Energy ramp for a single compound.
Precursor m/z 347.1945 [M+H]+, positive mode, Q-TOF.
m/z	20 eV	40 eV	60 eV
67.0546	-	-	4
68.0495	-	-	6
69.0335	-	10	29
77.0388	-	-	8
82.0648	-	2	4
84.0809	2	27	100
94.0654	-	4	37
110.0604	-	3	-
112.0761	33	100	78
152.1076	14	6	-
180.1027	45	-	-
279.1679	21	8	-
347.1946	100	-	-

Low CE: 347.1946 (C17H26F3N2O2+) most intense. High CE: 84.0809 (C5H10N+) most intense.
Major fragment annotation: 279.1679 C13H22F3N2O+, 180.1027 C10H14NO2+, 112.0761 C6H10NO+, 94.0654 C6H8N+, 84.0809 C5H10N+, 69.0335 C4H5O+. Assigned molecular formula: C17H25F3N2O2. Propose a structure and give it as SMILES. C(N(CC1CCC1)C(=O)C1CCN(C(=O)C2CC2)CC1)C(F)(F)F. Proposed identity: N-(cyclobutylmethyl)-1-cyclopropanecarbonyl-N-(2,2,2-trifluoroethyl)piperidine-4-carboxamide.
